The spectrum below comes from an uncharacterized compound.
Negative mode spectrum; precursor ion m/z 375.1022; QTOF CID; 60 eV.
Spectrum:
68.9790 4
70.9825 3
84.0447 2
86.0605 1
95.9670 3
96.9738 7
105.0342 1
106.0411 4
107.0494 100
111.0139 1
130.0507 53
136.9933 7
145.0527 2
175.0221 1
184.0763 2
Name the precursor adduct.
[M-H]-
Elemental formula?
C18H20N2O5S
What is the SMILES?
Cc1ccc(OCc2nc(CC(=O)N3CCOCC3C(=O)O)cs2)cc1
